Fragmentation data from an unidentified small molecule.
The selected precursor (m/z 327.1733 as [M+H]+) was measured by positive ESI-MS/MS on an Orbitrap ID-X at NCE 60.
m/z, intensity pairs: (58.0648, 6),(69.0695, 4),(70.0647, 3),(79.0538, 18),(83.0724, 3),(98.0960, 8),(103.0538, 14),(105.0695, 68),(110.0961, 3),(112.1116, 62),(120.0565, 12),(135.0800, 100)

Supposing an [M+H]+ ion, M works out to 327.1733 - 1.0073 = 326.1660 Da.
My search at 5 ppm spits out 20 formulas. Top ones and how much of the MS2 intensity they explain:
C16H26N2O3S -1.2 ppm, 100%
C14H20F2N6O -2.0 ppm, 100%
C24H22O -3.2 ppm, 72%
C18H27ClO3 +3.5 ppm, 72%
C17H27O4P +4.1 ppm, 72%
Both C16H26N2O3S and C14H20F2N6O account for the product ions equally. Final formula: C16H26N2O3S (-1.2 ppm, RDBE 5).
Product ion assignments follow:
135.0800 C9H11O+, loss of C7H16N2O2S
112.1116 C7H14N+, loss of C9H13NO3S
105.0695 C8H9+, loss of C8H18N2O3S
103.0538 C8H7+, loss of C8H20N2O3S
79.0538 C6H7+, loss of C10H20N2O3S
Give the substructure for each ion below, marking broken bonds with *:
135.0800 *CCc1ccc(OC)cc1
112.1116 *CC1CCN(C)CC1
105.0695 *CCc1ccc(*)cc1
103.0538 *CCc1ccc(*)cc1
In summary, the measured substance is COc1ccc(CCS(=O)(=O)NCC2CCN(C)CC2)cc1, of composition C16H26N2O3S.
